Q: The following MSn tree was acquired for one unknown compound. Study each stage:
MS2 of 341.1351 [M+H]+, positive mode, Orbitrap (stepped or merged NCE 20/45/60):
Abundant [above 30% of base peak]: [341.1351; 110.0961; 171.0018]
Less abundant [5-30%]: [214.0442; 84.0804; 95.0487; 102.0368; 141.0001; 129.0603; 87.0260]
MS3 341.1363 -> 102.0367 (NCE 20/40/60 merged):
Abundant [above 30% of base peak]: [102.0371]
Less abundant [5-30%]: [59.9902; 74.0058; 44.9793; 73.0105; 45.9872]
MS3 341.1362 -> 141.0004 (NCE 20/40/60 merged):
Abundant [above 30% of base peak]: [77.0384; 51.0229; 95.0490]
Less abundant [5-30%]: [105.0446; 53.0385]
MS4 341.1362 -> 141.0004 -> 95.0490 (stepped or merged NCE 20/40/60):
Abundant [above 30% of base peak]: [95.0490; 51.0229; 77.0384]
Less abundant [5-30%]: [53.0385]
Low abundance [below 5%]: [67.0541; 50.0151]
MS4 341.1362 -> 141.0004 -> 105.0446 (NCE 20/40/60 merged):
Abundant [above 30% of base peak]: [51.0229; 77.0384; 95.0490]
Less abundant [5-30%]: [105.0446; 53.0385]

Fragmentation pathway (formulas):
C16H25N2O2S2+ -(C12H17NO2S)-> C4H8NS+
C16H25N2O2S2+ -(C10H20N2S)-> C6H5O2S+
Best-fit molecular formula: C16H24N2O2S2
Structure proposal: C1(CN2CCCC2)CSCCCN1S(=O)(=O)c1ccccc1
Identify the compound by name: 4-(Phenylsulfonyl)-3-(pyrrolidin-1-ylmethyl)-1,4-thiazepane
